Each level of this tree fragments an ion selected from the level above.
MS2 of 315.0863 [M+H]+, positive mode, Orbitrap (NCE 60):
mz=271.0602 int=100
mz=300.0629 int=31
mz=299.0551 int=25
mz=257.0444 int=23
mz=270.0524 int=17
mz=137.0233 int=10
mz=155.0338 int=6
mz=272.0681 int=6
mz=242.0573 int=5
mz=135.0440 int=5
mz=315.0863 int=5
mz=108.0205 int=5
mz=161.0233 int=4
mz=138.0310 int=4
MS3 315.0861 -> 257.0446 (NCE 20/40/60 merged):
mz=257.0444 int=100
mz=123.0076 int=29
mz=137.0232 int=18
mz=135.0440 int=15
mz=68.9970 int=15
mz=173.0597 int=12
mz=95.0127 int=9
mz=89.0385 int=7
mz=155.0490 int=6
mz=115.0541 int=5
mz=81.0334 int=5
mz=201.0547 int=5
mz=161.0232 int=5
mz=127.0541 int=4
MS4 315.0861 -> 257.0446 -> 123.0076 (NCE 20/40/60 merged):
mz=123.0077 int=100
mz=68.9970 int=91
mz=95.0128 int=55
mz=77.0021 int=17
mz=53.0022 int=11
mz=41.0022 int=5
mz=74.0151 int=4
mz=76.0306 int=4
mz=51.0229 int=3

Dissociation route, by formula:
C17H15O6+ -(C3H6O)-> C14H9O5+
Question: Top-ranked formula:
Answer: C17H14O6
Question: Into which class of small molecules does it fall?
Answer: Phenylpropanoids and polyketides / Flavonoids
Question: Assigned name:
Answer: 5,7-Dimethoxyluteolin
Question: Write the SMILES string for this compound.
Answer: COc1cc(OC)c2c(=O)cc(-c3ccc(O)c(O)c3)oc2c1
